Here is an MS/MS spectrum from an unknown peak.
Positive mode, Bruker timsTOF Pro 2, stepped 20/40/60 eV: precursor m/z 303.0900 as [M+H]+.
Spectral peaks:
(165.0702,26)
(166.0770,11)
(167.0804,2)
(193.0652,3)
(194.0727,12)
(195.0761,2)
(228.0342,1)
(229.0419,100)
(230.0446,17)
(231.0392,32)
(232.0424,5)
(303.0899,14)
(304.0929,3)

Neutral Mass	302.0822
Precursor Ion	C16H16ClN2O2+
Fragments	229.0419 C14H10ClO+; 165.0702 C13H9+
Formula	C16H15ClN2O2
Rdbe	10
Groups	urea; benzene ring; aryl chloride
Smiles	CN1C(=O)NC2CC1(C)Oc1c2cc(Cl)c2ccccc12
